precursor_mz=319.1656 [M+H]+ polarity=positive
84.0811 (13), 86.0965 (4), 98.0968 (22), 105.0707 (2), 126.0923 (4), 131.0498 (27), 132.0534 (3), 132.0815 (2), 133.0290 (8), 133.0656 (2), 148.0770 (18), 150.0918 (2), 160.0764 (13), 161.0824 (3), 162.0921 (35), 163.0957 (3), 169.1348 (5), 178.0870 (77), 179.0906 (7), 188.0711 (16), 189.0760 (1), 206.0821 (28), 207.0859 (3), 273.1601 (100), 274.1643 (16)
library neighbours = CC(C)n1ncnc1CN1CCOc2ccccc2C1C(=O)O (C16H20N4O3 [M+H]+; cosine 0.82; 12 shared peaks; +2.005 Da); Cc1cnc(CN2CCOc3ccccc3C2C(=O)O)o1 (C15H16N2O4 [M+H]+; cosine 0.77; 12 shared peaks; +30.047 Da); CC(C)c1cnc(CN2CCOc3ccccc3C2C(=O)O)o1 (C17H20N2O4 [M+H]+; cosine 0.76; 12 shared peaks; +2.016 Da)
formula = C17H22N2O4
fragments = 273.1601 C16H21N2O2+, 178.0870 C10H12NO2+, 162.0921 C10H12NO+
smiles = O=C(O)C1c2ccccc2OCCN1CC(=O)N1CCCCC1
instrument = Bruker timsTOF Pro 2
collision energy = 40 eV
ccs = 175.0
